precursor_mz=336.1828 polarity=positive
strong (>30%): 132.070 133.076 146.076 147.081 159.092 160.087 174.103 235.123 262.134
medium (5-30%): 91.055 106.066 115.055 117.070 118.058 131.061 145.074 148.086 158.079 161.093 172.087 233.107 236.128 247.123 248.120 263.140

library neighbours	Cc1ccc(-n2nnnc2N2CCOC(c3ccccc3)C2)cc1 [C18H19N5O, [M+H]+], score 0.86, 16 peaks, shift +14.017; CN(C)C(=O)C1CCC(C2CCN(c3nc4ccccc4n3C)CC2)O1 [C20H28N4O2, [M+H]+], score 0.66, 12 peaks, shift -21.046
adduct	[M+H]+
candidate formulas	C16H22FN5O2 (-0.7 ppm), C16H30FNOS2 (+0.7 ppm), C19H21N5O (+2.7 ppm), C13H23F2N5O3 (-4.1 ppm), C16H25N5OS (-7.3 ppm); 26 CHNOPSFCl formulas within 10 ppm
formula	C19H21N5O
smiles	Cc1ccc(-n2nnnc2N2CCOC(C)(c3ccccc3)C2)cc1
instrument	Bruker timsTOF Pro 2
collision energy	40 eV
